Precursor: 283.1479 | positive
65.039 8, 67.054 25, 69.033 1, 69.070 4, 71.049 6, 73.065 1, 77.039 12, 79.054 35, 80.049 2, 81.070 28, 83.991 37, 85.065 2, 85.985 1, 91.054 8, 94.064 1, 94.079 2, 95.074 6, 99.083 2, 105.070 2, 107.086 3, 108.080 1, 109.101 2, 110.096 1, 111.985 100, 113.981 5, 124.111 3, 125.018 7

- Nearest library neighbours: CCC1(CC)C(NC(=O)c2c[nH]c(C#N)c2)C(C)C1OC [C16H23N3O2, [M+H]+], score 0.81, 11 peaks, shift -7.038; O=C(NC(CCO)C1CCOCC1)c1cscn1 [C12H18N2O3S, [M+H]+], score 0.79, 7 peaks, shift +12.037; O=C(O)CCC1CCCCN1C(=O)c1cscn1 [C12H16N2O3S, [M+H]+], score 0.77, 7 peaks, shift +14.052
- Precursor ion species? [M+H]+
- Neutral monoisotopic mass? 282.1402
- Candidate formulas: C14H22N2O2S (+1.5 ppm), C13H24ClFO3 (+2.9 ppm), C10H22N2O7 (-7.4 ppm); 22 CHNOPSFCl formulas within 10 ppm
- Elemental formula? C14H22N2O2S
- Give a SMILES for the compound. CCC1(CC)C(OC)CC1N(C)C(=O)c1cscn1
- Which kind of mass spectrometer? Bruker timsTOF Pro 2
- CE: 60 eV
- CCS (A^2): 162.7
